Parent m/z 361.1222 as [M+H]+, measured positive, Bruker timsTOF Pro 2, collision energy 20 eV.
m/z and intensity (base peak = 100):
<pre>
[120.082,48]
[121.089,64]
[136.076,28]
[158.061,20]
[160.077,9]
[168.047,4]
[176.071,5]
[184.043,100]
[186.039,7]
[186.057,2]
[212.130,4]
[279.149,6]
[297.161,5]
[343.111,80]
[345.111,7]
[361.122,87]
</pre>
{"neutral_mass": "360.1144", "fragments": "343.111 C18H19N2O3S+; 186.039 C11H8NS+; 184.043 C8H10NO2S+; 160.077 C10H10NO+; 158.061 C10H8NO+; 136.076 C8H10NO+; 121.089 C8H11N+; 120.082 C8H10N+", "neutral_losses": "H2O (water) to 343.111", "formula": "C18H20N2O4S", "rdbe": "10", "smiles": "CN(C)c1ccc(S(=O)(=O)Nc2ccc(C3CC3C(=O)O)cc2)cc1", "name": "rac-(1R,2R)-2-{4-[4-(dimethylamino)benzenesulfonamido]phenyl}cyclopropane-1-carboxylic acid"}
